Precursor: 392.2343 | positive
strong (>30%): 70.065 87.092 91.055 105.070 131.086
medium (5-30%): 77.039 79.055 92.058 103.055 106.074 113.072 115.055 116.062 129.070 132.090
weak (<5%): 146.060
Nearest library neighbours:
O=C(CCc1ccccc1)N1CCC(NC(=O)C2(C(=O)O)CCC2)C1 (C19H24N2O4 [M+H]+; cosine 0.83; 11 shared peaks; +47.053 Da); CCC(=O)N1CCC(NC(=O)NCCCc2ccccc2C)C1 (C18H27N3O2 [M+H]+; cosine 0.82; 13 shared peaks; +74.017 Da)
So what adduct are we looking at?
[M+H]+
Formula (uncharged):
C24H29N3O2
Exercise: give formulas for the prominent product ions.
131.086 C10H11+; 105.070 C8H9+; 91.055 C7H7+; 87.092 C4H11N2+; 70.065 C4H8N+
Functional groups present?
amide, urea, benzene ring, pyrrolidine
In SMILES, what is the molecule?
O=C(NC1CCN(C(=O)CCc2ccccc2)C1)NC1CCC1c1ccccc1
Which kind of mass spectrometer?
Bruker timsTOF Pro 2
Energy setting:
60 eV
Collision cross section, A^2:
194.6
